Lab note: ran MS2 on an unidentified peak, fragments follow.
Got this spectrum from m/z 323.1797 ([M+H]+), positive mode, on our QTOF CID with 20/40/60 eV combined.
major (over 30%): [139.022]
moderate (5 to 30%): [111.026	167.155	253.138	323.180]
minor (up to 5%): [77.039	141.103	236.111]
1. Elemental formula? C17H26N2O2S
2. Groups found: amide, piperidine, thiophene
3. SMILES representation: CCCC(=O)NCC1CCCN(C(=O)c2cc(C)sc2C)C1
4. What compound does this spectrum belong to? N-{[1-(2,5-dimethylthiophene-3-carbonyl)piperidin-3-yl]methyl}butanamide
